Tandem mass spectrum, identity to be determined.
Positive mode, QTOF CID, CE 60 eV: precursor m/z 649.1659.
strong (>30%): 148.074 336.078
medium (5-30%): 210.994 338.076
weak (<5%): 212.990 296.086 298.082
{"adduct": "[2M+Na]+", "formula": "C15H17ClFNO3", "smiles": "CC(CN(C(=O)Cc1c(F)cccc1Cl)C1CC1)C(=O)O"}
